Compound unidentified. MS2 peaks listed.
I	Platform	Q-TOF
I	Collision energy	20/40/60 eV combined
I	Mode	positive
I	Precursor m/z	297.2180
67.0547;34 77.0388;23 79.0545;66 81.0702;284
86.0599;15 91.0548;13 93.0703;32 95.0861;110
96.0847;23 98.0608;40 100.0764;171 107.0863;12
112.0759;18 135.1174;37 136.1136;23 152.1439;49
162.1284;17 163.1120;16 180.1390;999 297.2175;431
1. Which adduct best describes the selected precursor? [M+H]+
2. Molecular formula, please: C16H28N2O3
3. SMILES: O=C(NCC1COCCO1)N1CCCC1C1CCCCC1
